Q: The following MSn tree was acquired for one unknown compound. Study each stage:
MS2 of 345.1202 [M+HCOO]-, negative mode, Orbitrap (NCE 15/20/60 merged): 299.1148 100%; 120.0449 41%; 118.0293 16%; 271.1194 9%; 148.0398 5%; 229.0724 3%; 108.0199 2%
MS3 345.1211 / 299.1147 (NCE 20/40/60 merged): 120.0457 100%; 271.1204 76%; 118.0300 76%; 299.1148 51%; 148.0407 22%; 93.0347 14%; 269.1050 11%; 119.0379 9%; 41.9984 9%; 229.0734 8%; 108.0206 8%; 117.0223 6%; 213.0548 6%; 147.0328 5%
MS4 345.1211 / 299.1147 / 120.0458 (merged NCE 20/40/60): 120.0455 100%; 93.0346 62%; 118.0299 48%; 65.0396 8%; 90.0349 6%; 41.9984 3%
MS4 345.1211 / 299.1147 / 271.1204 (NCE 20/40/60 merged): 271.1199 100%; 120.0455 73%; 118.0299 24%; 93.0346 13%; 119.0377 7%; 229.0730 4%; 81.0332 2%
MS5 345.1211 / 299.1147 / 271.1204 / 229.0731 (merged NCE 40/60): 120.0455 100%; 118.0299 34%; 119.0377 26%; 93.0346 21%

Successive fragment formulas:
C16H17N4O5-, minus CH2O2 gives C15H15N4O3-, minus C8H9N3O2 gives C7H6NO-
C16H17N4O5-, minus CH2O2 gives C15H15N4O3-, minus CO gives C14H15N4O2-, minus C3H6 gives C11H9N4O2-
Question: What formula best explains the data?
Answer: C15H16N4O3
Question: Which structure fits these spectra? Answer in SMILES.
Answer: CC(C)n1cc(NC(=O)c2ccc3c(c2)NC(=O)CO3)cn1
